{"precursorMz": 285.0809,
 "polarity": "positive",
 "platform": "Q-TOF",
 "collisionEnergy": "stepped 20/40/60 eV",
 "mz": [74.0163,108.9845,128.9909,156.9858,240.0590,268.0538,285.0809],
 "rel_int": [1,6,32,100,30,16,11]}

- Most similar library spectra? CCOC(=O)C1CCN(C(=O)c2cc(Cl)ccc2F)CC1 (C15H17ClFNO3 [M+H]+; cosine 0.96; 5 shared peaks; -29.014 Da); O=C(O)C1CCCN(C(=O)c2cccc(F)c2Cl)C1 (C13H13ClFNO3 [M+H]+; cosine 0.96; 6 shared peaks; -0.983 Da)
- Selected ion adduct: [M+H]+
- neutral_monoisotopic_mass: 284.0728
- Possible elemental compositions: C9H15F2N2O4P (-0.4 ppm), C8H11F3N4O4 (+1.4 ppm), C13H14ClFN2O2 (+3.0 ppm); 39 CHNOPSFCl formulas within 10 ppm
- Which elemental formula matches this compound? C13H14ClFN2O2
- Major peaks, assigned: 268.0538 C13H12ClFNO2+, 240.0590 C12H12ClFNO+, 156.9858 C7H3ClFO+, 128.9909 C6H3ClF+, 108.9845 C6H2Cl+
- Which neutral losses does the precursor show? H3N (ammonia) to 268.0538, CH3NO (formamide (or NH3 + CO)) to 240.0590
- Note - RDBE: 7
- What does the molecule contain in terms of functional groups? amide, benzene ring, piperidine, aryl fluoride, aryl chloride
- Give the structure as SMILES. O=C(N)C1CCN(C(=O)c2ccc(Cl)cc2F)CC1
